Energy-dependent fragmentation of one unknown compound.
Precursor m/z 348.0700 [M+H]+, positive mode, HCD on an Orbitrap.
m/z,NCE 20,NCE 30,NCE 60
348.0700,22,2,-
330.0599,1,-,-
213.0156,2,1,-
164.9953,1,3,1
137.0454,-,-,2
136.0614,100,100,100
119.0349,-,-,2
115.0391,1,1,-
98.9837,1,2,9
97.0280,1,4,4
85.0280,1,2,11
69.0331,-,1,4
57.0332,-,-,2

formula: C10H14N5O7P
smiles: Nc1ncnc2c1ncn2C1OC(CO)C(OP(=O)(O)O)C1O
name: 3'-Adenylic acid
reported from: Homo sapiens, Escherichia coli
